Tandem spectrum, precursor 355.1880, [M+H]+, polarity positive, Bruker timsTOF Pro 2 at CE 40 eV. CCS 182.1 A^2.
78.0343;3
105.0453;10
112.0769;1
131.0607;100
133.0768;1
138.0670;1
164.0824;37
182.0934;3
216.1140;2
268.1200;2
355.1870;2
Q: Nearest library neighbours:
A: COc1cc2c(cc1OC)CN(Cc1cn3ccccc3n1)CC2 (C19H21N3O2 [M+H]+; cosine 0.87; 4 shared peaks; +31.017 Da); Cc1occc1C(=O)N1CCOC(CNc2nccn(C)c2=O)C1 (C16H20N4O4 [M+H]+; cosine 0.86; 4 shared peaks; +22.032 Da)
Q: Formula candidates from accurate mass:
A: C18H22N6O2 (+0.8 ppm), C17H26N2O6 (+4.6 ppm), C18H27FN2O2S (+8.5 ppm); 51 CHNOPSFCl formulas within 10 ppm
Q: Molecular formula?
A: C18H22N6O2
Q: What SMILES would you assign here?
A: Cn1ccnc(NCC2CN(Cc3cn4ccccc4n3)CCO2)c1=O
